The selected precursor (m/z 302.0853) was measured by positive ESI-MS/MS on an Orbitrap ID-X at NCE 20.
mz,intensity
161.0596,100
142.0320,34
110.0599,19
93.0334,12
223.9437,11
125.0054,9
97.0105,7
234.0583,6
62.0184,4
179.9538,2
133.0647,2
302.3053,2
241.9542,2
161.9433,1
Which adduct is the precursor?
[M+H]+
Neutral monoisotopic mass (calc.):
301.0773
Elemental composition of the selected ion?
C16H16NO3S+
Formula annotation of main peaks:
161.0596 C10H9O2+; 142.0320 C6H8NOS+; 125.0054 C6H5OS+; 110.0599 C6H8NO+; 93.0334 C6H5O+
m/z 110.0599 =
C6H8NO+
Neutral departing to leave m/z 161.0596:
C6H7NOS
Candidate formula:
C16H15NO3S
Rings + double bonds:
10
What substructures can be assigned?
amide; furan; thiophene
Connectivity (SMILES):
O=C(Cc1ccsc1)NCC(c1ccco1)c1ccco1
